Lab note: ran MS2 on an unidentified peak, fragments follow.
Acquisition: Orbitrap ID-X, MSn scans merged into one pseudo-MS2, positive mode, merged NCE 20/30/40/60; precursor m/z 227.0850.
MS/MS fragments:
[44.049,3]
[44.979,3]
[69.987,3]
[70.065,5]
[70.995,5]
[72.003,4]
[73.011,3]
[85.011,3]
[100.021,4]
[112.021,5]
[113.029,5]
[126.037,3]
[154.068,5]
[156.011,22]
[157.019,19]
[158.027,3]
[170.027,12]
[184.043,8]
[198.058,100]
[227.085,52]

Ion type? [M+H]+
What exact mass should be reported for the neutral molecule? 226.0776
Parent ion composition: C10H15N2O2S+
Fragment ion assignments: 198.058 C9H12NO2S+, 184.043 C8H10NO2S+, 170.027 C7H8NO2S+, 157.019 C6H7NO2S+, 156.011 C6H6NO2S+
Looking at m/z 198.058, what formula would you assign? C9H12NO2S+
Which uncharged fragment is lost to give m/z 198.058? CH3N
Neutral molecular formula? C10H14N2O2S
Equivalents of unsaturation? 5
Q: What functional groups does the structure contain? carboxylic acid, secondary amine, piperidine, thiazole
Write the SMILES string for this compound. Cc1nc(C2CCCNC2)sc1C(=O)O
